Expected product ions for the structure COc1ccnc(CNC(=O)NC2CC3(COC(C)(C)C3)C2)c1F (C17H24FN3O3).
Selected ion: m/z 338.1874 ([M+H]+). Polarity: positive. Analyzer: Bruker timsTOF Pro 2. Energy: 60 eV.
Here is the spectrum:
tall, > 30 % at m/z 140.051 [C7H7FNO+].
medium, 5–30 % at m/z 78.035 106.030 110.041 [C6H5FN+] 128.051 [C6H7FNO+].
short, ≤ 5 % at m/z 83.030 112.057 [C6H7FN+] 158.062.
